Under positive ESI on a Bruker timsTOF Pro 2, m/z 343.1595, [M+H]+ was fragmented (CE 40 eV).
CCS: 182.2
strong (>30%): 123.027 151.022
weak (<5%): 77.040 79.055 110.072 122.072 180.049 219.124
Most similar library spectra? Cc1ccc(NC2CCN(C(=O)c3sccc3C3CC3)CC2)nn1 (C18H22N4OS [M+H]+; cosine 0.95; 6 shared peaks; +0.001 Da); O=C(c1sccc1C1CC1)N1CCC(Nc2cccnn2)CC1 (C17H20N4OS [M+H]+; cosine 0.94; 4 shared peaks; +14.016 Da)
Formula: C18H22N4OS
Which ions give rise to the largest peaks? 151.022 C8H7OS+, 123.027 C7H7S+, 110.072 C5H8N3+, 79.055 C6H7+
Suggested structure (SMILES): s1ccc(C2CC2)c1C(=O)N1CCC(N(C)c2cccnn2)CC1
What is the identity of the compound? N-[1-(3-cyclopropylthiophene-2-carbonyl)piperidin-4-yl]-N-methylpyridazin-3-amine
